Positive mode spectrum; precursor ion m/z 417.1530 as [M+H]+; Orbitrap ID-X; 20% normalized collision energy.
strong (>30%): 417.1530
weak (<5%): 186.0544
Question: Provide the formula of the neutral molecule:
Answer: C21H19F3N4O2
Question: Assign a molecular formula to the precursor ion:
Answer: C21H20F3N4O2+
Question: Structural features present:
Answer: amide, methoxy, benzene ring, pyridine, piperazine, trifluoromethyl
Question: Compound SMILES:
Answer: COc1ccc2nccc(C(=O)N3CCN(c4ccc(C(F)(F)F)cn4)CC3)c2c1
